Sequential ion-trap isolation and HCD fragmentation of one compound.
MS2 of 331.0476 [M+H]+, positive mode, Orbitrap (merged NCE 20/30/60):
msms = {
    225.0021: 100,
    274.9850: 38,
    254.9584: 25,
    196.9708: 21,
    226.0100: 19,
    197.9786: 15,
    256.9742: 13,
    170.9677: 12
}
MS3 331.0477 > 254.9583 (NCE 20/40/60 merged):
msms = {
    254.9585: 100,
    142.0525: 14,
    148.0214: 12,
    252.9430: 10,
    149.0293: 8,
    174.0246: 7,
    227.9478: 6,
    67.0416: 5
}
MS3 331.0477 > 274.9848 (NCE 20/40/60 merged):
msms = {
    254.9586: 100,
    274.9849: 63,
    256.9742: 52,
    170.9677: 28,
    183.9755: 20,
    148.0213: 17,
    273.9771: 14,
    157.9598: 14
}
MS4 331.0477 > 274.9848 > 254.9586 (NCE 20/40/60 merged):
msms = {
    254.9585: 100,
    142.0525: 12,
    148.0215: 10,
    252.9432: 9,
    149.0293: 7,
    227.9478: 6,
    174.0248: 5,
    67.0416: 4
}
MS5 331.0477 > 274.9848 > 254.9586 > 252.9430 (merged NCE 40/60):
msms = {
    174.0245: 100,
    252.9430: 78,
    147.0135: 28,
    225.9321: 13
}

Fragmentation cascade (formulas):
C13H20BrN2OS+ -(C4H12O)-> C9H8BrN2S+
C13H20BrN2OS+ -(C4H8)-> C9H12BrN2OS+ -(H4O)-> C9H8BrN2S+ -(H2)-> C9H6BrN2S+
Q: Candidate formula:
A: C13H19BrN2OS
Q: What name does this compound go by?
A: 3-bromo-5-((S)-1-((S)-tert-butylsulfinyl)pyrrolidin-2-yl)pyridine
Q: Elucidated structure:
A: CC(C)(C)[S+]([O-])N1CCCC1c1cncc(Br)c1
